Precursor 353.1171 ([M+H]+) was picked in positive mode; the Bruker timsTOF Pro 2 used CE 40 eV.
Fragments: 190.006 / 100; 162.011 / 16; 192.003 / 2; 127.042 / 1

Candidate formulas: C19H17ClN4O (+2.1 ppm), C14H22F2N2O2S2 (+2.1 ppm), C15H25ClO5S (-3.7 ppm), C11H18F2N6O3S (-8.8 ppm); 104 CHNOPSFCl formulas within 10 ppm
Which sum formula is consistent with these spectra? C19H17ClN4O
Identify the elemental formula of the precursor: C19H18ClN4O+
Assign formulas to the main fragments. 190.006 C10H5ClNO+, 162.011 C9H5ClN+
Identified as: 6-chloro-8-[4-(pyrazin-2-yl)piperidine-1-carbonyl]quinoline
Structure, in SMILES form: O=C(c1cc(Cl)cc2cccnc12)N1CCC(c2cnccn2)CC1
